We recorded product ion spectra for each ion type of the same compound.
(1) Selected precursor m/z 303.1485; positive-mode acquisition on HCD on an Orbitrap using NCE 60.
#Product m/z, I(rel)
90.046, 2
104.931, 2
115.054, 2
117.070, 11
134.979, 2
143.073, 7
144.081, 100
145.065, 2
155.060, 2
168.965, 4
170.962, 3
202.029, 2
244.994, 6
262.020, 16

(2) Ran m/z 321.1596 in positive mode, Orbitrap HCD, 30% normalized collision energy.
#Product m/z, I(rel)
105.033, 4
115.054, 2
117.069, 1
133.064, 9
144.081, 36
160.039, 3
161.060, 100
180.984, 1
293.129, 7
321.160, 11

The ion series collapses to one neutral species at 320.1518 from 303.1485 as [M+H-H2O]+, 320.1523 from 321.1596 as [M+H]+.
Formula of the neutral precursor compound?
C20H20N2O2
Fragment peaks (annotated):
from the [M+H]+ precursor, 161.060 C10H9O2+; 144.081 C10H10N+; 133.064 C9H9O+; 105.033 C7H5O+
Molecular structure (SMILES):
O=C(CCC(=O)c1ccccc1)NCCc1c[nH]c2ccccc12
Structure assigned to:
N-[2-(1H-indol-3-yl)ethyl]-4-oxo-4-phenylbutanamide
